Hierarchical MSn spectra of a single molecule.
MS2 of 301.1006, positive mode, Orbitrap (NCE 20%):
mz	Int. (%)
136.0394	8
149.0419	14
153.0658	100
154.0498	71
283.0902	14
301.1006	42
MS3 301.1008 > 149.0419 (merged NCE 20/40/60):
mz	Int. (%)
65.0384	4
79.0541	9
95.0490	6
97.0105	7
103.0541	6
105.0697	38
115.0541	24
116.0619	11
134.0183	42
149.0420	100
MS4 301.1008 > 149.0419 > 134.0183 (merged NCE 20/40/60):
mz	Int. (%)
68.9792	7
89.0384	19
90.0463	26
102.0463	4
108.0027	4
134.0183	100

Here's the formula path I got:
C16H17N2O2S+ -(C7H8N2O2)-> C9H9S+ -(CH3)-> C8H6S+
1. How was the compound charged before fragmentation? [M+H-H2O]+
2. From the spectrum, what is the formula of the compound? C16H18N2O3S
3. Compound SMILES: c1ccn(C)c(=O)c1C(=O)NCC1(O)CCCc2sccc21
4. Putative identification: N-[(4-hydroxy-4,5,6,7-tetrahydro-1-benzothiophen-4-yl)methyl]-1-methyl-2-oxo-1,2-dihydropyridine-3-carboxamide
